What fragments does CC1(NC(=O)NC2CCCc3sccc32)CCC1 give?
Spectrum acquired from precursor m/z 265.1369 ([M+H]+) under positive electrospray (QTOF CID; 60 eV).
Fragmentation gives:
70.9951; I=4
77.0387; I=23
79.0542; I=3
91.0546; I=26
93.0704; I=14
97.0109; I=100 C5H5S+
99.0075; I=7
103.0545; I=42
104.0619; I=23
109.0111; I=5 C6H5S+
122.0184; I=16 C7H6S+
135.0270; I=20 C8H7S+
137.0425; I=60 C8H9S+
